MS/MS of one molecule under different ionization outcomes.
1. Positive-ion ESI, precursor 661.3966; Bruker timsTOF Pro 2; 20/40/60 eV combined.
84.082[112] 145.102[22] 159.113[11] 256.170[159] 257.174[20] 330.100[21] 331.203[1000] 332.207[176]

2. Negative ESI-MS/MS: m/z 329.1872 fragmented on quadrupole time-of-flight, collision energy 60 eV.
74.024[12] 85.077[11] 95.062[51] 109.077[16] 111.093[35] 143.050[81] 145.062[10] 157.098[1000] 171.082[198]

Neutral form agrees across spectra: 330.1947 from 661.3966 as [2M+H]+; 330.1945 from 329.1872 as [M-H]-.
FORMULA: C19H26N2O3
FRAGMENTS: from the [2M+H]+ precursor, 331.203 C19H27N2O3+, 256.170 C17H22NO+, 84.082 C5H10N+
SMILES: CC1(NCC(=O)O)CCN(C(=O)Cc2ccc3c(c2)CCCC3)C1
